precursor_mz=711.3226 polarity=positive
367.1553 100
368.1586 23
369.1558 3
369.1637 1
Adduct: [2M+H]+
Molecular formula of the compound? C16H25N3O4S
MS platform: Bruker timsTOF Pro 2
Collision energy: 40 eV
Collision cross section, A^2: 279.6
